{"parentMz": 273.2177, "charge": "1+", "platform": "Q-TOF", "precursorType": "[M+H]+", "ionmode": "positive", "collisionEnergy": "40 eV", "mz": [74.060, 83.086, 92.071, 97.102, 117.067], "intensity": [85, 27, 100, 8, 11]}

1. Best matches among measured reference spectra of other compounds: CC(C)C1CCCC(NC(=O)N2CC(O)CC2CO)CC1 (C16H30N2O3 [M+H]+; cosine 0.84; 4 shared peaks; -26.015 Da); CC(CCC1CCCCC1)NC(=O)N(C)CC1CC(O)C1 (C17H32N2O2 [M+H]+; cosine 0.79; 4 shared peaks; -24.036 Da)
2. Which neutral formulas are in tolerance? C14H28N2O3 (+1.6 ppm), C12H25FN6 (-7.5 ppm)
3. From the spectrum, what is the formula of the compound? C14H28N2O3
4. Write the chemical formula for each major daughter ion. 117.067 C4H9N2O2+; 97.102 C7H13+; 92.071 C3H10NO2+; 83.086 C6H11+; 74.060 C3H8NO+
5. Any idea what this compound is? 3-(1,3-dihydroxypropan-2-yl)-1-[4-(propan-2-yl)cycloheptyl]urea
6. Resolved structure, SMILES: CC(C)C1CCCC(NC(=O)NC(CO)CO)CC1
